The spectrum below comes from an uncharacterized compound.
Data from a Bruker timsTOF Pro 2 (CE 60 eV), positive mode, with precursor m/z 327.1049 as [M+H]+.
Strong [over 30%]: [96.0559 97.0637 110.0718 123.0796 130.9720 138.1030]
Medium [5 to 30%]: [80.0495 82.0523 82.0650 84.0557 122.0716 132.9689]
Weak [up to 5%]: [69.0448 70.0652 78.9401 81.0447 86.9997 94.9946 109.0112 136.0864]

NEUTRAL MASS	326.0968
PRECURSOR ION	C14H20ClN4OS+
FRAGMENTS	138.1030 C7H12N3+; 130.9720 C5H4ClS+; 97.0637 C6H9O+; 96.0559 C4H6N3+; 84.0557 C3H6N3+
FORMULA	C14H19ClN4OS
RDBE	7
GROUPS	amide; thiophene; aryl chloride
SMILES	c1cc(CCC(=O)NC(c2nnc(C)[nH]2)C(C)C)sc1Cl
